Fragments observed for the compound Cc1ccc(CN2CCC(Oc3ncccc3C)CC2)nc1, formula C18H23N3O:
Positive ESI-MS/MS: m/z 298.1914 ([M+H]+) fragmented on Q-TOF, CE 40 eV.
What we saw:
strong (>30%): 106.066 [C7H8N+]
medium (5-30%): 77.040 [C6H5+] 79.055 [C6H7+] 135.093 [C8H11N2+] 158.097 [C11H12N+] 160.113 [C11H14N+] 189.140 [C12H17N2+]
weak (<5%): 83.074 [C5H9N+] 108.081 [C7H10N+] 120.082 [C8H10N+] 131.073 [C9H9N+] 132.082 [C9H10N+] 146.097 [C10H12N+] 147.094 [C9H11N2+] 148.113 [C10H14N+] 161.108 [C10H13N2+]
